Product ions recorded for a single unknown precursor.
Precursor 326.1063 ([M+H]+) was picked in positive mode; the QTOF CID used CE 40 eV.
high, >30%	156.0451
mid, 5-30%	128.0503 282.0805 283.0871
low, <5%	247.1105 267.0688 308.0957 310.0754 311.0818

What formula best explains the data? C18H16ClN3O. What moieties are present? amide; aniline nitrogen; benzene ring; pyridine; aryl chloride. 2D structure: n1cccc2cccc(C(=O)Nc3ccc(Cl)c(N(C)C)c3)c12.
